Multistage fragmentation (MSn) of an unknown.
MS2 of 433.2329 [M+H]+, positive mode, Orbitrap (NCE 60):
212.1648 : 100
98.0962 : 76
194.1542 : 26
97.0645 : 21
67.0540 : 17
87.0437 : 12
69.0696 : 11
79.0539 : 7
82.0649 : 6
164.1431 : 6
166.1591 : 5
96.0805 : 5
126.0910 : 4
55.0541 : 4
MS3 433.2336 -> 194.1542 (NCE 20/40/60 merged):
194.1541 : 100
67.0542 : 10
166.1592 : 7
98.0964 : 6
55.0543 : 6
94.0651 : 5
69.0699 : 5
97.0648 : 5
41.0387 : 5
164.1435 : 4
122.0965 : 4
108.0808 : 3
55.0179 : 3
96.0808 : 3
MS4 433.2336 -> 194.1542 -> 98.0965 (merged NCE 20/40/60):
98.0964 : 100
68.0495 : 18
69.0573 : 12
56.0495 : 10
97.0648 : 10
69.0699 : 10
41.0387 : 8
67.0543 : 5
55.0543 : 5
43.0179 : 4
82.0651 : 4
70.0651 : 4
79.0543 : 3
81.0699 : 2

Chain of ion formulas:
C23H33N2O6+ -(C11H13NO5)-> C12H20NO+ -(C6H8O)-> C6H12N+
- Identify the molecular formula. C23H32N2O6
- What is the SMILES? OC1(CN2CCC(COc3noc4cccc(OC5CCOC5)c34)CC2)CCOCC1
